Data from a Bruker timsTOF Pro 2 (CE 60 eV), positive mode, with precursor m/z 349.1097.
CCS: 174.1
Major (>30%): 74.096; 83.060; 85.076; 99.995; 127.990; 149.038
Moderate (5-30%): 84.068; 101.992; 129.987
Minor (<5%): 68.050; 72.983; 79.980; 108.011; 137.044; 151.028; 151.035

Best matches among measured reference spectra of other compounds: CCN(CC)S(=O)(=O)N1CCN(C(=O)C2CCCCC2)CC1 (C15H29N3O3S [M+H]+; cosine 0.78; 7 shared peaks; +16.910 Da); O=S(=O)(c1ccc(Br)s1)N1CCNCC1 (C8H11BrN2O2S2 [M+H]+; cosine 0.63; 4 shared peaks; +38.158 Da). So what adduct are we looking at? [M+H]+. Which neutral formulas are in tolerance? C13H21ClN4O3S (+0.4 ppm), C16H14F2N4O3 (-2.8 ppm), C9H21ClN4O8 (-6.8 ppm), C12H18FN4O5P (+7.3 ppm); 99 CHNOPSFCl formulas within 10 ppm. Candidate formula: C13H21ClN4O3S. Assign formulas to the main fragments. 149.038 C4H9N2O2S+, 127.990 C5H3ClNO+, 99.995 C4H3ClN+, 85.076 C4H9N2+, 83.060 C4H7N2+. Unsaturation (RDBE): 5. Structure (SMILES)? CCN(CC)S(=O)(=O)N1CCN(C(=O)c2cc(Cl)c[nH]2)CC1. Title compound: 4-(4-chloro-1H-pyrrole-2-carbonyl)-N,N-diethylpiperazine-1-sulfonamide.
